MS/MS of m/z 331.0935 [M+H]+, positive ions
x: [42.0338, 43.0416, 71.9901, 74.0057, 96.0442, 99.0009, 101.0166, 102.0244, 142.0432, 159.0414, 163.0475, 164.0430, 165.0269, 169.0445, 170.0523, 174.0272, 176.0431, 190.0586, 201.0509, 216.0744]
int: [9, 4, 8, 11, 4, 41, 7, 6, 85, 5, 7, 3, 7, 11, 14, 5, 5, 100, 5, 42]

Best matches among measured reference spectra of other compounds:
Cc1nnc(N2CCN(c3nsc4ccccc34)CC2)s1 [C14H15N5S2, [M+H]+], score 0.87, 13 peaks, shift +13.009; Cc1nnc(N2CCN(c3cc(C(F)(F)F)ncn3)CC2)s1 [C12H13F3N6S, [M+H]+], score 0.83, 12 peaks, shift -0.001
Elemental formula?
C12H13F3N6S
Calculated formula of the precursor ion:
C12H14F3N6S+
Please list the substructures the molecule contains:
piperazine; pyrimidine; trifluoromethyl
Report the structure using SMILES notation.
Cc1nnc(N2CCN(c3nccc(C(F)(F)F)n3)CC2)s1
Instrument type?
Orbitrap ID-X
Energy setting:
NCE 60
